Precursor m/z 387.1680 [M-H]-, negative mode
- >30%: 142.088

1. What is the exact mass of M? 388.1747
2. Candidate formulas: C19H24N4O5 (+1.6 ppm), C17H26F2N4O2S (+2.1 ppm), C15H31F2N2O3PS (-2.1 ppm), C17H21FN8O2 (-4.8 ppm), C24H30Cl2 (+7.3 ppm); 99 CHNOPSFCl formulas within 10 ppm
3. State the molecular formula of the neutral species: C19H24N4O5
4. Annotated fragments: 142.088 C7H12NO2-
5. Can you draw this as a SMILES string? COc1ccccc1-c1noc(C(C)NC(=O)N2CCC(C(=O)O)C(C)C2)n1
6. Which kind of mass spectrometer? Bruker timsTOF Pro 2
7. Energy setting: 60 eV
8. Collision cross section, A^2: 197.4
